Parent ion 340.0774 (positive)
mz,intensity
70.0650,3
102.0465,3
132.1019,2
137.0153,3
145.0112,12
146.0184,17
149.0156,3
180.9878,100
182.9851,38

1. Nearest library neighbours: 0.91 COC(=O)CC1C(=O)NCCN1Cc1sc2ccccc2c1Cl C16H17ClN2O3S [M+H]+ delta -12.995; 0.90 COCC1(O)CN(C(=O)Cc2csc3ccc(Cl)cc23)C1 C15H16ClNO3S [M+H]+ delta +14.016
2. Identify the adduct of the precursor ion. [M+H]+
3. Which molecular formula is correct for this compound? C16H18ClNO3S
4. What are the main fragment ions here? 180.9878 C9H6ClS+; 146.0184 C9H6S+; 145.0112 C9H5S+
5. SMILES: CC1COC(CO)CN1C(=O)Cc1csc2ccc(Cl)cc12
6. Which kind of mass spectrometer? Bruker timsTOF Pro 2
7. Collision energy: 60 eV
8. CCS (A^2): 178.2
